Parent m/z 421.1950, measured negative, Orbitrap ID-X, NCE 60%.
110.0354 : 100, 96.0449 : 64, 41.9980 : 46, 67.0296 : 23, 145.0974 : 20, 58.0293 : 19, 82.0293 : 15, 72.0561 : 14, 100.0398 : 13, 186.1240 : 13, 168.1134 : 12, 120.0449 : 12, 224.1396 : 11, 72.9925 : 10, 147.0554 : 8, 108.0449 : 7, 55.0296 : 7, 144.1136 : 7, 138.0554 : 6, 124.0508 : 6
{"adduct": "[M-H]-", "neutral_mass": "422.2026", "formula": "C17H26N8O5", "fragments": "110.0354 C4H4N3O-; 100.0398 C4H6NO2-; 96.0449 C5H6NO-; 82.0293 C4H4NO-; 72.0561 C2H6N3-; 67.0296 C3H3N2-; 58.0293 C2H4NO-; 41.9980 CNO-", "diagnostic_ions": "41.9980 = cyanate", "class": "Organic acids and derivatives > Carboxylic acids and derivatives", "name": "Blasticidin S", "smiles": "CN(CCC(N)CC(=O)NC1C=CC(n2ccc(N)nc2=O)OC1C(=O)O)C(=N)N", "main_genus": "Streptomyces"}
